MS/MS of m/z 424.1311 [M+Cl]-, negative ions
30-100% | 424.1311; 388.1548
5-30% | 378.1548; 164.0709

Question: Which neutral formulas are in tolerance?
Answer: C17H20FN7O3 (+1.4 ppm), C10H28N7O5PS (+1.7 ppm), C9H21F6N7O3 (+1.8 ppm), C24H23NO4 (-2.6 ppm), C18H28ClNO6 (+3.0 ppm); 48 CHNOPSFCl formulas within 5 ppm
Question: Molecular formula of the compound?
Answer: C24H23NO4
Question: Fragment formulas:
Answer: 388.1548 C24H22NO4-
Question: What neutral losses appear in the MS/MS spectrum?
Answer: ClH (hydrogen chloride) to 388.1548
Question: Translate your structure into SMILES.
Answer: CCC(Oc1cccc(NC(=O)c2cccc(OC)c2)c1)C(=O)c1ccccc1
Question: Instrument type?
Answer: Orbitrap ID-X
Question: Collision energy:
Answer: NCE 15%
